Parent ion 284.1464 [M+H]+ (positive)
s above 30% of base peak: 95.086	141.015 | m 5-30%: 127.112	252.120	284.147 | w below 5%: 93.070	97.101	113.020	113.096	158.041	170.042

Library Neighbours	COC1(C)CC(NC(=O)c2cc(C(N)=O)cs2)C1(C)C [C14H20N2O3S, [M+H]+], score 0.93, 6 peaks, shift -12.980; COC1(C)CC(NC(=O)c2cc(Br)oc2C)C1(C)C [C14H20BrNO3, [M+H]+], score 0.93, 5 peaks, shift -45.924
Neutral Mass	283.1384
Candidate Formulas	C15H19F2NO2 (+2.6 ppm), C10H20ClF2N5 (+5.6 ppm), C11H26NO3PS (+7.1 ppm); 17 CHNOPSFCl formulas within 10 ppm
Formula	C15H19F2NO2
Fragments	252.120 C14H16F2NO+; 158.041 C7H6F2NO+; 141.015 C7H3F2O+; 127.112 C8H15O+; 95.086 C7H11+
Rdbe	6
Smiles	COC1C(C)C(NC(=O)c2cc(F)cc(F)c2)C1(C)C
Instrument	Bruker timsTOF Pro 2
Collision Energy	20 eV
Ccs	166.0
